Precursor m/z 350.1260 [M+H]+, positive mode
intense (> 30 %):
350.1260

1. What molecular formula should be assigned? C17H20ClN3O3
2. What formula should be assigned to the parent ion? C17H21ClN3O3+
3. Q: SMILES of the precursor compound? Cc1nnc(C23COCC2CN(CCOc2ccc(Cl)cc2)C3)o1
4. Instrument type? Orbitrap ID-X
5. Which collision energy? NCE 15%
